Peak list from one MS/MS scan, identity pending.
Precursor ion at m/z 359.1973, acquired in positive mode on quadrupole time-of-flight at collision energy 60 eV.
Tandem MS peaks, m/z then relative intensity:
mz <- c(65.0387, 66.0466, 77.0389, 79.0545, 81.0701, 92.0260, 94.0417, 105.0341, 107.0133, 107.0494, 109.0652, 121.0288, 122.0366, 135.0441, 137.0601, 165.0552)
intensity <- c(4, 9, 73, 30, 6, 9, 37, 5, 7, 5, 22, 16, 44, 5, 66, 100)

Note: [M+H]+ assumed; M = 359.1973 - 1.0073 = 358.1900 Da.
Elemental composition C20H26N2O4 (+2.1 ppm, RDBE 9), picked from 54 formulas within 10 ppm.
Subformula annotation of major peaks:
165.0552 C9H9O3+, loss of C11H18N2O
137.0601 C8H9O2+, loss of C12H18N2O2
122.0366 C7H6O2+, loss of C13H21N2O2
94.0417 C6H6O+, loss of C14H21N2O3
77.0389 C6H5+, loss of C14H22N2O4; phenyl
Fragment-to-structure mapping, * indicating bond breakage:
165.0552 *C(=O)c1ccc(OC)c(OC)c1
137.0601 *c1ccc(OC)c(OC)c1
94.0417 *Oc1ccc(*)cc1
77.0389 *c1ccc(*)cc1
Solution: N-[2-(dimethylamino)-2-(4-methoxyphenyl)ethyl]-3,4-dimethoxybenzamide (C20H26N2O4), SMILES c1(OC)cc(C(=O)NCC(c2ccc(OC)cc2)N(C)C)ccc1OC.
